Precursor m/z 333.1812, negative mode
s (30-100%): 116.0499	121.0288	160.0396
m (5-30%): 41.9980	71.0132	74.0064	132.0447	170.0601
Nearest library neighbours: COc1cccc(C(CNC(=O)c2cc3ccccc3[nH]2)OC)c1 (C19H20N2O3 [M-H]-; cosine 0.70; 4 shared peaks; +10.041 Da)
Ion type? [M-H]-
Which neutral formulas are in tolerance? C13H27ClN6O2 (+0.2 ppm), C16H28F2N2OS (-1.7 ppm), C18H26N2O4 (-2.3 ppm), C18H32ClFS (-3.7 ppm); 13 CHNOPSFCl formulas within 5 ppm
Predicted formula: C18H26N2O4
Which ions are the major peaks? 170.0601 C11H8NO-, 160.0396 C9H6NO2-, 132.0447 C8H6NO-, 116.0499 C8H6N-, 71.0132 C3H3O2-, 41.9980 CNO-
To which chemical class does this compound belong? Carboxylic acids and derivatives / Amino acids, peptides, and analogues
Resolved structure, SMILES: CCCN(CCC)C(=O)C(CCC(=O)O)NC(=O)c1ccccc1
Name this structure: proglumide
MS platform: Orbitrap ID-X
Energy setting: NCE 60
